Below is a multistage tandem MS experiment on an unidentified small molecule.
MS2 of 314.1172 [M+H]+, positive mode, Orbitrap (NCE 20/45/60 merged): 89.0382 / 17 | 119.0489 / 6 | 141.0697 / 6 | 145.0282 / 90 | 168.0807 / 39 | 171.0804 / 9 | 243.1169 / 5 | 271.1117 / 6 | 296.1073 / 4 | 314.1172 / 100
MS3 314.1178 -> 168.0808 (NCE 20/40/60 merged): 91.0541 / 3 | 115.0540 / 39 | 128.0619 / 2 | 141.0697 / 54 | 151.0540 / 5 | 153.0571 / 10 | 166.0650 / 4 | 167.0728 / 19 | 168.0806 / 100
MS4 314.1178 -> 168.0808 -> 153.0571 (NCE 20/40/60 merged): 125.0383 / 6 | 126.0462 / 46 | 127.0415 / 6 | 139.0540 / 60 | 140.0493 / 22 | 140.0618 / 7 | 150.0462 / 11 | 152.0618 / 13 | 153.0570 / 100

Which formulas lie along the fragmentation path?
C21H16NO2+ -(C9H6O2)-> C12H10N+ -(CH3)-> C11H7N+
- Formula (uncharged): C21H15NO2
- Structural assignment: O=C(Nc1ccc2c3c(cccc13)CC2)c1cc2ccccc2o1
